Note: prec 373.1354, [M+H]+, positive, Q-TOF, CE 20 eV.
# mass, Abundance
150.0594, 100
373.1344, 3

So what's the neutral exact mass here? 372.1274
Formulas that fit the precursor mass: C10H16F4N8O3 (-0.1 ppm), C17H25ClN2O3S (+1.8 ppm), C19H26Cl2O3 (+6.0 ppm), C11H23F2N6O2PS (-7.4 ppm), C15H18F2N4O5 (+9.7 ppm); 111 CHNOPSFCl formulas within 10 ppm
Which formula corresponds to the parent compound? C17H25ClN2O3S
Give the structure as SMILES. CC(C)C(CNC(=O)NCC1CCCS1(=O)=O)c1ccc(Cl)cc1
